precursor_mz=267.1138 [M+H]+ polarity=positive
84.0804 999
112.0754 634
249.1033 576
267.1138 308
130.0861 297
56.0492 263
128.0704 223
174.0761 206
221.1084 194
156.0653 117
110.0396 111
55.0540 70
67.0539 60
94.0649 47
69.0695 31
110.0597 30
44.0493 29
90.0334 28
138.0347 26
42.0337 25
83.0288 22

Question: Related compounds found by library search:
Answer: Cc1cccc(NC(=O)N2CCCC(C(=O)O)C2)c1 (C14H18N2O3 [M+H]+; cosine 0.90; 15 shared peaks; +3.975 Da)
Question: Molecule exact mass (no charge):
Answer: 266.1067
Question: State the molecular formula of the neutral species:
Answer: C13H15FN2O3
Question: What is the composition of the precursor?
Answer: C13H16FN2O3+
Question: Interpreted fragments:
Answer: 249.1033 C13H14FN2O2+; 221.1084 C12H14FN2O+; 156.0653 C7H10NO3+; 130.0861 C6H12NO2+; 128.0704 C6H10NO2+; 112.0754 C6H10NO+; 84.0804 C5H10N+; 56.0492 C3H6N+
Question: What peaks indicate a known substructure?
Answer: 84.0804 = tetrahydropyridinium (piperidine type)
Question: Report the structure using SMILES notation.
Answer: O=C(O)C1CCCN(C(=O)Nc2ccccc2F)C1
Question: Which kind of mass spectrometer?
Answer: Orbitrap ID-X
Question: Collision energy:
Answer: merged NCE 20/30/60
